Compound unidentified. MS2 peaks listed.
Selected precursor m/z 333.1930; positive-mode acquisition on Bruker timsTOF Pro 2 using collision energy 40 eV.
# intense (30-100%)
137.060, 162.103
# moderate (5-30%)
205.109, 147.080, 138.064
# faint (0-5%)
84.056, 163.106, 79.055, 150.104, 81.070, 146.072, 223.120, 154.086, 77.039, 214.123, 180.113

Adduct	[M+H]+
Formula	C17H24N4O3
Smiles	CCc1oc(C(=O)NCC2CC(c3nncn3C)CC2O)cc1C
